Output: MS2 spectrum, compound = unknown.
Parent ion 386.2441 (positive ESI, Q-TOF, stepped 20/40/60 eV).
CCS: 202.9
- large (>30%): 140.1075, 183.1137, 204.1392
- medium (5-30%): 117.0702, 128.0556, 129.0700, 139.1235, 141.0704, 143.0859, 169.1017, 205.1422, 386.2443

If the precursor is [M+H]+, then M = 386.2441 - 1.0073 = 385.2368 Da.
Got 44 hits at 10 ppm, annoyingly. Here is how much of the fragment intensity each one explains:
C22H31N3O3 +0.7 ppm, 94%
C15H31N9OS -1.0 ppm, 84%
C16H32N7O2P +3.4 ppm, 84%
C15H28FN9O2 +4.7 ppm, 89%
C18H27N9O +7.7 ppm, 78%
Fragment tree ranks C22H31N3O3 first (+0.7 ppm, RDBE 9).
Identify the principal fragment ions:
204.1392 C13H18NO+, loss of C9H14N2O2
183.1137 C9H15N2O2+, loss of C13H17NO
169.1017 C13H13+, loss of C9H19N3O3
143.0859 C11H11+, loss of C11H21N3O3
141.0704 C11H9+, loss of C11H23N3O3
140.1075 C8H14NO+, loss of C14H18N2O2
139.1235 C8H15N2+, loss of C14H17NO3
129.0700 C10H9+, loss of C12H23N3O3
117.0702 C9H9+, loss of C13H23N3O3
Observed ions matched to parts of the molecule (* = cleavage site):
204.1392 *N1CC(c2ccccc2)C2COCCC21
183.1137 *C(=O)NC1CCC(C(=O)NC)CC1
140.1075 *C1CCC(C(=O)NC)CC1
Conclusion: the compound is CNC(=O)C1CCC(NC(=O)N2CC(c3ccccc3)C3COCCC32)CC1, formula C22H31N3O3.
